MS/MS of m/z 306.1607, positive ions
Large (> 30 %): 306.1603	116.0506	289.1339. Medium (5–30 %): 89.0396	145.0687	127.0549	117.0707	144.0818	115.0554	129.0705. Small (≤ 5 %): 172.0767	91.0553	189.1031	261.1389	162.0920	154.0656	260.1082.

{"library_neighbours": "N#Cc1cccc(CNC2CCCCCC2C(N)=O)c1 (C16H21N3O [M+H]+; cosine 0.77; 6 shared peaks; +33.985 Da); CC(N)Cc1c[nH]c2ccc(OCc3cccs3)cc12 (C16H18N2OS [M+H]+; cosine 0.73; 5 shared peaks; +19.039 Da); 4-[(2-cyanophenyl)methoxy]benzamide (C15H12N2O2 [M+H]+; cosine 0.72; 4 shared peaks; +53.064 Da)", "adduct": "[M+H]+", "formula": "C19H19N3O", "smiles": "N#Cc1cccc(CN2CC(C(N)=O)C(c3ccccc3)C2)c1", "instrument": "Bruker timsTOF Pro 2", "collision_energy": "stepped 20/40/60 eV", "ccs": "179.0"}
